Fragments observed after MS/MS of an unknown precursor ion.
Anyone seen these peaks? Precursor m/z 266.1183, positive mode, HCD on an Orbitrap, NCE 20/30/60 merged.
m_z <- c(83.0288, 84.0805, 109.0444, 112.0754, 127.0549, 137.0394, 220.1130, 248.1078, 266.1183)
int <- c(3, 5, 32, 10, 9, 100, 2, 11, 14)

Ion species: [M+H]+
Give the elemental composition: C14H16FNO3
Output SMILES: Cc1cc(C(=O)N2CCCC(C(=O)O)C2)ccc1F
